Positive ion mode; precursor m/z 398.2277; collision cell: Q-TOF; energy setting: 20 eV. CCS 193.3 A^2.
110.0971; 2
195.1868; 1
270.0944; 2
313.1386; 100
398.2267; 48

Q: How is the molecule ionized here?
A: [M+H]+
Q: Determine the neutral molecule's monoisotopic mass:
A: 397.2202
Q: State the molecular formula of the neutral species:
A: C18H26F3N7
Q: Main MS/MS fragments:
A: 313.1386 C13H16F3N6+
Q: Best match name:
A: N-({1'-methyl-[1,4'-bipiperidin]-4'-yl}methyl)-5-(trifluoromethyl)-[1,2,4]triazolo[1,5-a]pyrimidin-7-amine
Q: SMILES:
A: C1CC(CNc2cc(C(F)(F)F)nc3ncnn23)(N2CCCCC2)CCN1C
